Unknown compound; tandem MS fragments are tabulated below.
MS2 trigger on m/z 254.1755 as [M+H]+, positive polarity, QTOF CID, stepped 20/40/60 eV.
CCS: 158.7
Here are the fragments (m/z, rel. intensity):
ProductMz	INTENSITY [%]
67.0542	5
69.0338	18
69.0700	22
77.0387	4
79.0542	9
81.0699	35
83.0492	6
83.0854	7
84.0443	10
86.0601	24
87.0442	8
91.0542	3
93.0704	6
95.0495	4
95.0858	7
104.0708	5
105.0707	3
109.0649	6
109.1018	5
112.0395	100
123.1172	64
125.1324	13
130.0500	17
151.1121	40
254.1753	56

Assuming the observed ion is [M+H]+, M is 254.1755 - 1.0073 = 253.1682 Da.
Neutral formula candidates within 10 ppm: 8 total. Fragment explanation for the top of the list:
C14H23NO3 +1.7 ppm, 98%
C8H24N5O2P +5.8 ppm, 27%
C12H20FN5 -8.1 ppm, 41%
Alternative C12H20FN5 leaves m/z 112.0395 unexplained; C14H23NO3 annotates it as C5H6NO2+.
The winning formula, C14H23NO3, shows a +1.7 ppm deviation and RDBE 4.
My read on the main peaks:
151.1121 C10H15O+, loss of C4H9NO2
130.0500 C5H8NO3+, loss of C9H16
125.1324 C9H17+, loss of C5H7NO3
123.1172 C9H15+, loss of C5H9NO3
112.0395 C5H6NO2+, loss of C9H18O
86.0601 C4H8NO+, loss of C10H16O2
81.0699 C6H9+, loss of C8H15NO3
69.0700 C5H9+, loss of C9H15NO3; prenyl cation
69.0338 C4H5O+, loss of C10H19NO2
Interpreted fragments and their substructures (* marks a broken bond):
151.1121 *C(=O)C1C(C=C(C)C)C1(C)C
130.0500 *C(=O)NCCCC(=O)O
125.1324 *C1C(C=C(C)C)C1(C)C
123.1172 *C1C(C=C(C)C)C1(C)C
Hence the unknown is CC(C)=CC1C(C(=O)NCCCC(=O)O)C1(C)C, corresponding to C14H23NO3.
